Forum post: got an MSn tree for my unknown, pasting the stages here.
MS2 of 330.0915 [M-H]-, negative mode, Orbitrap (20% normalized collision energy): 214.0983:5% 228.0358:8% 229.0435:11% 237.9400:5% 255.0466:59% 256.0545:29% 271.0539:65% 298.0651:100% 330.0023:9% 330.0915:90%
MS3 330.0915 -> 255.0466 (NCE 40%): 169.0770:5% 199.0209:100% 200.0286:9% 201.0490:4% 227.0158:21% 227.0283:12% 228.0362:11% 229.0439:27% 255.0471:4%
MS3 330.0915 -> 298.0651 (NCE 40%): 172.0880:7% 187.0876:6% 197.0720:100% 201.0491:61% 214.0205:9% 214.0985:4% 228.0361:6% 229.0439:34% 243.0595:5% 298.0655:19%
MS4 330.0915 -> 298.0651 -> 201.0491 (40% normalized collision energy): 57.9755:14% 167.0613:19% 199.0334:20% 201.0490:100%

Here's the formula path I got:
C16H16N3O3S- -(C3H7O2)-> C13H9N3OS-
C16H16N3O3S- -(CH4O)-> C15H12N3O2S- -(C4H3NO2)-> C11H9N2S-
1. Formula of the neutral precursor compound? C16H17N3O3S
2. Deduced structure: COc1cccc2c1N(C(=O)c1csc(NC(C)=O)n1)CCC2
